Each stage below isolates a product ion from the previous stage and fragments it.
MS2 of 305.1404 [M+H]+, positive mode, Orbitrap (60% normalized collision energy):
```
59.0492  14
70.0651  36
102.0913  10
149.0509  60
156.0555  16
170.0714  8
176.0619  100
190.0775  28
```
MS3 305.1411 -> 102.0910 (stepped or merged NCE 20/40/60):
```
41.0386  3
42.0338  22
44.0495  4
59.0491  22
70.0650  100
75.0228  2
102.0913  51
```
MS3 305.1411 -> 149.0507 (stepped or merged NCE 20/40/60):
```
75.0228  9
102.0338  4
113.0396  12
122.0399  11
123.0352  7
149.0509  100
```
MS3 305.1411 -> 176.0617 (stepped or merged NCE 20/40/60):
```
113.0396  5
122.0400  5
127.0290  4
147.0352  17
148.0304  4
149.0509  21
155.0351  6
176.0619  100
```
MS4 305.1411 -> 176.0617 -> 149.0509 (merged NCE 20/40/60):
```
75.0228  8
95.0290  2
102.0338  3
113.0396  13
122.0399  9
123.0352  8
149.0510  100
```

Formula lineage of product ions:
C15H18FN4O2+ -(C10H6FN3O)-> C5H12NO+
C15H18FN4O2+ -(C7H12N2O2)-> C8H6FN2+
C15H18FN4O2+ -(C6H11NO2)-> C9H7FN3+ -(CHN)-> C8H6FN2+
FORMULA	C15H17FN4O2
SMILES	COCCN1CCN(c2ncnc3cccc(F)c23)CC1=O
